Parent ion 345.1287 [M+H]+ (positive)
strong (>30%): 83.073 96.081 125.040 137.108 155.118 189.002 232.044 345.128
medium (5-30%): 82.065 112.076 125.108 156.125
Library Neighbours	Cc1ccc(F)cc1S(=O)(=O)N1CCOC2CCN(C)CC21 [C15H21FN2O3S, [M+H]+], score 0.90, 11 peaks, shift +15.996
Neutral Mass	344.1206
Candidate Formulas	C15H21FN2O4S (+2.4 ppm), C12H19F3N2O6 (+5.5 ppm), C15H24ClF3OS (+7.5 ppm), C12H21N6O2PS (+8.7 ppm); 81 CHNOPSFCl formulas within 10 ppm
Formula	C15H21FN2O4S
Rdbe	6
Smiles	COc1cc(S(=O)(=O)N2CCOC3CCN(C)CC32)ccc1F
Instrument	Bruker timsTOF Pro 2
Collision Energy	40 eV
Ccs	181.8
